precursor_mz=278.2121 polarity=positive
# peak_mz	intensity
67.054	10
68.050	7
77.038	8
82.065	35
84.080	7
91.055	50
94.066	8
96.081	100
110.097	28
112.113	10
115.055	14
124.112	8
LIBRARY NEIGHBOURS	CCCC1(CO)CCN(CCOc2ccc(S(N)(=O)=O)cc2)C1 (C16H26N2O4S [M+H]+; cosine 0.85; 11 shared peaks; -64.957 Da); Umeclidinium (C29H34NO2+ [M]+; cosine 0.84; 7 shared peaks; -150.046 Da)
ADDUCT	[M+H]+
CANDIDATE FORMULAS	C10H27N7S (-0.1 ppm), C17H27NO2 (+2.3 ppm), C12H28ClN5 (+5.4 ppm), C10H24FN7O (+7.9 ppm); 6 CHNOPSFCl formulas within 10 ppm
FORMULA	C17H27NO2
PRECURSOR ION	C17H28NO2+
FRAGMENTS	96.081 C6H10N+; 91.055 C7H7+; 82.065 C5H8N+
GROUPS	alcohol; tertiary amine; benzene ring; pyrrolidine
NAME	{1-[2-(3-methylphenoxy)ethyl]-3-propylpyrrolidin-3-yl}methanol
SMILES	CCCC1(CO)CCN(CCOc2cccc(C)c2)C1
INSTRUMENT	Bruker timsTOF Pro 2
COLLISION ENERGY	60 eV
CCS	171.3
